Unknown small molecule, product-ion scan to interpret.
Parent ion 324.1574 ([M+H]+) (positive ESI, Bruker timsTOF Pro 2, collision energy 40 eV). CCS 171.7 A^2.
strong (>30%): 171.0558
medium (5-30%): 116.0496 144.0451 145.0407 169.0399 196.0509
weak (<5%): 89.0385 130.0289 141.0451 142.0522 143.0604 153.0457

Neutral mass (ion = [M+H]+): 324.1574 - 1.0073 = 323.1501 Da.
Considering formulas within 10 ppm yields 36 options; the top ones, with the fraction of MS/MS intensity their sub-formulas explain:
C13H18FN7O2 -1.5 ppm, 80%
C16H17N7O +2.1 ppm, 96%
C14H22N5O2P -3.1 ppm, 78%
C13H21N7OS -8.4 ppm, 75%
C9H22N7O4P +9.4 ppm, 67%
With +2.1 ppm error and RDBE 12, C16H17N7O fits the fragments better than the alternatives.
Breaking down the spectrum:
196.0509 C11H6N3O+, loss of C5H12N4
171.0558 C10H7N2O+, loss of C6H11N5
169.0399 C10H5N2O+, loss of C6H13N5
145.0407 C8H5N2O+, loss of C8H13N5
143.0604 C9H7N2+, loss of C7H11N5O
Fragment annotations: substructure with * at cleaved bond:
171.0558 *C(=O)c1ccnn1-c1ccccc1
169.0399 *C(=O)c1ccnn1-c1ccccc1
143.0604 *c1ccnn1-c1ccccc1
Pretty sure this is O=C(c1ccnn1-c1ccccc1)N1CCCC(c2nnn[nH]2)C1 - formula checks out as C16H17N7O.
